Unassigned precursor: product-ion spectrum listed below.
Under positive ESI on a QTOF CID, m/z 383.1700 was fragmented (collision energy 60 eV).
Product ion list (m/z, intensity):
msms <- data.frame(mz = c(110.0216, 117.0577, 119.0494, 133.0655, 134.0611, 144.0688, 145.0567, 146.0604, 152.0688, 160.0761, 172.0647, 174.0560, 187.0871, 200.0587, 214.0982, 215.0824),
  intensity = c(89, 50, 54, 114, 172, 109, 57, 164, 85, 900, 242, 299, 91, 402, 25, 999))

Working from [M+H]+: M = 383.1700 - 1.0073 = 382.1627 Da.
Elemental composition C18H21F3N4O2 (+2.8 ppm, RDBE 9), picked from 96 formulas within 10 ppm.
The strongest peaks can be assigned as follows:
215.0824 C12H11N2O2+, loss of C6H11F3N2
200.0587 C11H8N2O2+, loss of C7H14F3N2
187.0871 C11H11N2O+, loss of C7H11F3N2O
152.0688 C6H9F3N+, loss of C12H13N3O2
110.0216 C3H3F3N+, loss of C15H19N3O2
The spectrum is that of 2-(3-methoxyphenyl)-5-methyl-N-[1-(2,2,2-trifluoroethyl)pyrrolidin-3-yl]-1H-imidazole-4-carboxamide, C18H21F3N4O2, SMILES c1ccc(OC)cc1-c1nc(C(=O)NC2CCN(CC(F)(F)F)C2)c(C)[nH]1.
